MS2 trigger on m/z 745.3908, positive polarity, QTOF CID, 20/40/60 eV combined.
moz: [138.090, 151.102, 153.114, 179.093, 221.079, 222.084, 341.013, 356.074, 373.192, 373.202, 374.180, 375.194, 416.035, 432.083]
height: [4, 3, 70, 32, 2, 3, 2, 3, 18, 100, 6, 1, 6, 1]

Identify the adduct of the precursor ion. [2M+H]+
What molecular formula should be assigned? C18H24N6O3
What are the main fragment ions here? 179.093 C8H11N4O+; 153.114 C7H13N4+; 138.090 C8H12NO+
Give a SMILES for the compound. C1COC(c2ccc(OC)nc2)C1NC(=O)Nc1cc(C)nnc1N(C)C
Name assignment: rac-1-[3-(dimethylamino)-6-methylpyridazin-4-yl]-3-[(2R,3S)-2-(6-methoxypyridin-3-yl)oxolan-3-yl]urea
